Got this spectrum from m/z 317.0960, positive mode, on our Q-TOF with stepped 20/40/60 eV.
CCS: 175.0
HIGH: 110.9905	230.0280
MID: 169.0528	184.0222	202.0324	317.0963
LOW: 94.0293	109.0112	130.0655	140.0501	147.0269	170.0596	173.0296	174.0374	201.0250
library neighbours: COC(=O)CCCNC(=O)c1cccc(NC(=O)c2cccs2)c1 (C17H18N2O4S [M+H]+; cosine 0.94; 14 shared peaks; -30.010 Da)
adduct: [M+H]+
neutral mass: 316.0882
candidate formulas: C16H13F5O (+0.2 ppm), C16H16N2O3S (+1.8 ppm), C19H12F4 (+3.8 ppm), C10H21ClN2O5S (+8.7 ppm); 64 CHNOPSFCl formulas within 10 ppm
formula: C16H16N2O3S
fragments: 230.0280 C12H8NO2S+; 202.0324 C11H8NOS+; 201.0250 C11H7NOS+; 184.0222 C11H6NS+; 174.0374 C10H8NS+; 170.0596 C11H8NO+; 169.0528 C11H7NO+; 110.9905 C5H3OS+
neutral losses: C4H9NO (morpholine) to 230.0280
smiles: c1csc(C(=O)Nc2cccc(C(=O)N3CCOCC3)c2)c1
name: N-[3-(morpholine-4-carbonyl)phenyl]thiophene-2-carboxamide
